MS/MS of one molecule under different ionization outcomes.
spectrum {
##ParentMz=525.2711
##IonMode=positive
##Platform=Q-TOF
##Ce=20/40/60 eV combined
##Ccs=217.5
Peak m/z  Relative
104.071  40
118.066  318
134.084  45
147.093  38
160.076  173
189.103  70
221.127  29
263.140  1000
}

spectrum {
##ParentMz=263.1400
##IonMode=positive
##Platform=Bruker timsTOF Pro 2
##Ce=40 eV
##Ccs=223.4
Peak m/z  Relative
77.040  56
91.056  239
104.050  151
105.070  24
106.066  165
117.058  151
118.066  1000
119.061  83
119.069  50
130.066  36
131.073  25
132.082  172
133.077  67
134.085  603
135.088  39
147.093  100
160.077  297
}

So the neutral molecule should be 262.1319 from 525.2711 as [2M+H]+, 262.1327 from 263.1400 as [M+H]+.
Neutral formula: C14H18N2O3. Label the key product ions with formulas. from the [M+H]+ precursor, 160.077 C10H10NO+, 134.085 C8H10N2+, 132.082 C9H10N+, 118.066 C8H8N+, 91.056 C7H7+. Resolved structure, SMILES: c1cccc(N2CC(NCC(=O)OCC)CC2=O)c1. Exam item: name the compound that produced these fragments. ethyl 2-[(5-oxo-1-phenylpyrrolidin-3-yl)amino]acetate.
